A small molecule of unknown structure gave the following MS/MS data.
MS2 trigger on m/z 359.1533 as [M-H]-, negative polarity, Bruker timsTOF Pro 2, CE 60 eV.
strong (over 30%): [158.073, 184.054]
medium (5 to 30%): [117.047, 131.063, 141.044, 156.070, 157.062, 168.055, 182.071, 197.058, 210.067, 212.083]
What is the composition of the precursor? C21H19N4O2-. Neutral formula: C21H20N4O2. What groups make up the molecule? amide; lactam; benzene ring; imidazole. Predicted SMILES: O=C(Nc1cccc(-c2ncc[nH]2)c1)C1CC(=O)N(Cc2ccccc2)C1.
